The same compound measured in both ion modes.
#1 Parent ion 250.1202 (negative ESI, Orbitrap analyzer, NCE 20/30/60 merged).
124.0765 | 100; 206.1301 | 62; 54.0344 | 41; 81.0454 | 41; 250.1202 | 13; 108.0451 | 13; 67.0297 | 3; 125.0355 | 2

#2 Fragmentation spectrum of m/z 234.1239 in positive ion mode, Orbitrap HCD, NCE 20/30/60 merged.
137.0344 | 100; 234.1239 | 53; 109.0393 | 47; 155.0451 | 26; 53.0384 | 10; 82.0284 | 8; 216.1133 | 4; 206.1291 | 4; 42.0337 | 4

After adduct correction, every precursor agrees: 251.1275 from 250.1202 as [M-H]-, 251.1272 from 234.1239 as [M+H-H2O]+.
Anyone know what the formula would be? C12H17N3O3
MS2 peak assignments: from the [M-H]- precursor, 206.1301 C11H16N3O-, 124.0765 C7H10NO-, 108.0451 C6H6NO-, 81.0454 C4H5N2-, 54.0344 C3H4N-
Write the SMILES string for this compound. CC1CCN(C(=O)c2c(C(=O)O)cnn2C)CC1
